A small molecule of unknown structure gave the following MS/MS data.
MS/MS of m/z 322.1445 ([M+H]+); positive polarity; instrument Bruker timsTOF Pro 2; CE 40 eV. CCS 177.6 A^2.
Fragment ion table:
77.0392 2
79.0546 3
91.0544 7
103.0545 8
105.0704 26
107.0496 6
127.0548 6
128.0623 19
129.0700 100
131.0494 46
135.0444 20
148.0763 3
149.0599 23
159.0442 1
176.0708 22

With [M+H]+ as the ion type, we get M = 322.1445 - 1.0073 = 321.1372.
A 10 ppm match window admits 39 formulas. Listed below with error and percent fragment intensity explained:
C17H20FNO4 -1.3 ppm, 100%
C20H19NO3 +2.3 ppm, 100%
C15H20ClN5O +4.9 ppm, 100%
Tie-break: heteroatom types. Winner C20H19NO3 (+2.3 ppm, RDBE 12); runner-up C17H20FNO4 needs more element kinds.
How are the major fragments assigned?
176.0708 C10H10NO2+, loss of C10H10O
149.0599 C9H9O2+, loss of C11H11NO
135.0444 C8H7O2+, loss of C12H13NO
131.0494 C9H7O+, loss of C11H13NO2
129.0700 C10H9+, loss of C10H11NO3
128.0623 C10H8+, loss of C10H12NO3
105.0704 C8H9+, loss of C12H11NO3
103.0545 C8H7+, loss of C12H13NO3
91.0544 C7H7+, loss of C13H13NO3; benzyl/tropylium
Name: 4-(3-{11-azatricyclo[6.2.1.0,2,7]undeca-2,4,6-trien-11-yl}-3-oxopropyl)benzoic acid; Formula: C20H19NO3; SMILES: OC(=O)c1ccc(CCC(=O)N2C3CCC2c2ccccc23)cc1
